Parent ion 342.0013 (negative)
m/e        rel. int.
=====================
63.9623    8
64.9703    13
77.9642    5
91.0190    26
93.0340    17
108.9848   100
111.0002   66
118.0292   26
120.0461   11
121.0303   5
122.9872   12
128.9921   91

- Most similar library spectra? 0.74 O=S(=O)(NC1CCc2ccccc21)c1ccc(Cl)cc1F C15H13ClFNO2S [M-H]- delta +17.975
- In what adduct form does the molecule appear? [M-H]-
- Elemental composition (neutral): C14H11ClFNO4S
- Which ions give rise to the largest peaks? 128.9921 C6H3ClF-, 111.0002 C6H4Cl-, 108.9848 C6H2Cl-
- Structure, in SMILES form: O=S(=O)(NCc1ccc2c(c1)OCO2)c1ccc(Cl)cc1F
- MS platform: Bruker timsTOF Pro 2
- Which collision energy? 60 eV
- Collision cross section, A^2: 172.4
